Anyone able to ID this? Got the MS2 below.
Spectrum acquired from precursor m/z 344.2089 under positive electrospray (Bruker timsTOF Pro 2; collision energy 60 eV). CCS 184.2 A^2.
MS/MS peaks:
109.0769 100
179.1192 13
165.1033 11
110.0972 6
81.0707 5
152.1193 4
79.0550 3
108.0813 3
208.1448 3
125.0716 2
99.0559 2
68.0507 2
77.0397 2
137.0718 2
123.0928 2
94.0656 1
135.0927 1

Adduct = [M+H]+
Formula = C18H25N5O2
Groups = amide, pyrrolidine, pyrazole
Smiles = CCc1nnc(C23CCCC2CN(C(=O)Cc2c(C)n[nH]c2C)C3)o1
